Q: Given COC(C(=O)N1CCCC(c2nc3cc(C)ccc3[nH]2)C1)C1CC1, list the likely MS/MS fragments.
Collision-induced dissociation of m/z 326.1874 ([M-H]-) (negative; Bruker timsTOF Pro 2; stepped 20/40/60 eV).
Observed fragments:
326.1878, 92 | 214.1352, 100 | 212.1194, 4 | 157.0776, 27 | 145.0776, 27 | 144.0694, 6
CCS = 183.0
